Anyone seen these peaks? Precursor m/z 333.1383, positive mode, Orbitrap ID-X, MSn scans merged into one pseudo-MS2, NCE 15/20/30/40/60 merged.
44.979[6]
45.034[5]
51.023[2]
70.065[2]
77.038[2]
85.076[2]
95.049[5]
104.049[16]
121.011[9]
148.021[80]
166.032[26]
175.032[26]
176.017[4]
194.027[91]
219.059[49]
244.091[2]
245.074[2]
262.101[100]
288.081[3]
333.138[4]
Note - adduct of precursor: [M+H]+
Possible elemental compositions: C16H20N4O2S (+1.0 ppm), C9H20N10S2 (-1.1 ppm), C13H18F6N2O (-3.9 ppm), C14H25N2O3PS (-4.0 ppm), C13H18F2N4O4 (+4.3 ppm); 30 CHNOPSFCl formulas within 5 ppm
What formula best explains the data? C16H20N4O2S
Structure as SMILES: CCNC(=O)N1CCN(C(=O)c2nsc3ccc(C)cc23)CC1
